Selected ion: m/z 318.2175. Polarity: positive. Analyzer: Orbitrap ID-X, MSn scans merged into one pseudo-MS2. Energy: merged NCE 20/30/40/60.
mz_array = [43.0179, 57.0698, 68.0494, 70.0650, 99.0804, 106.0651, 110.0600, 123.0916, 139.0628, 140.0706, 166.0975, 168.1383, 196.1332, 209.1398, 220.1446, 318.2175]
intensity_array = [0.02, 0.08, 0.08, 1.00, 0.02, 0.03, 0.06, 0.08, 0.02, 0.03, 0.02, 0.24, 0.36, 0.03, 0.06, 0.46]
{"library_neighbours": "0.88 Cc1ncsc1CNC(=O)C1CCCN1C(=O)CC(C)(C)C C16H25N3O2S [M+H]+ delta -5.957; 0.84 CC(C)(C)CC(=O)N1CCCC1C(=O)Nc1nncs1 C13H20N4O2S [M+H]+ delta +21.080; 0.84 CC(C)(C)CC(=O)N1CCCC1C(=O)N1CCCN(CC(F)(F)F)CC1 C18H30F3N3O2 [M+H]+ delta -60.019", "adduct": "[M+H]+", "candidate_formulas": "C18H27N3O2 (-0.3 ppm), C8H25F2N9O2 (+0.9 ppm), C11H27N9S (-2.5 ppm), C13H27F4N3O (+3.8 ppm), C15H28FN3O3 (-3.9 ppm); 7 CHNOPSFCl formulas within 5 ppm", "formula": "C18H27N3O2", "precursor_ion": "C18H28N3O2+", "fragments": "196.1332 C11H18NO2+, 168.1383 C10H18NO+, 70.0650 C4H8N+", "smiles": "CCc1cccnc1NC(=O)C1CCCN1C(=O)CC(C)(C)C"}
